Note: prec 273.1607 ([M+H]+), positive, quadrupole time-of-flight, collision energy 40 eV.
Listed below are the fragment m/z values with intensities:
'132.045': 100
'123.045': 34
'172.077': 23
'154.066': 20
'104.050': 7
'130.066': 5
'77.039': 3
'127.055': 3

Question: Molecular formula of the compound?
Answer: C16H20N2O2
Question: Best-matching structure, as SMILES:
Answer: C(NCC)c1ccccc1NC(=O)c1ccc(CC)o1
